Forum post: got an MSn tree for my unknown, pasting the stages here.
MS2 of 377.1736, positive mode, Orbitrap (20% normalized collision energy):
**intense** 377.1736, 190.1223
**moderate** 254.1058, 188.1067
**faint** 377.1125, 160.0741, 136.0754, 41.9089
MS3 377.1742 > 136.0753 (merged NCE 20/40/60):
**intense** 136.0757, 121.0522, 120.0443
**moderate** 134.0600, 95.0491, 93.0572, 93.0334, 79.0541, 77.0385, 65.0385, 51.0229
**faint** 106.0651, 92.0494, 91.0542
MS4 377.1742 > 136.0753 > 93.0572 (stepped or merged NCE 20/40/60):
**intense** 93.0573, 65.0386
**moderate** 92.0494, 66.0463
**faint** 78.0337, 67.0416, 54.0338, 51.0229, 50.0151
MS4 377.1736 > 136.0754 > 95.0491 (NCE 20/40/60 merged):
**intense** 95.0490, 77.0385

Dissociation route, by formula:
C19H26ClN4O2+ -(C11H16ClN3O)-> C8H10NO+ -(C2H3O)-> C6H7N+
C19H26ClN4O2+ -(C11H16ClN3O)-> C8H10NO+ -(C2H3N)-> C6H7O+
ADDUCT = [M+H]+
FORMULA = C19H25ClN4O2
SMILES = COc1ccccc1N1CCC(NC(=O)Cn2nc(C)c(Cl)c2C)CC1
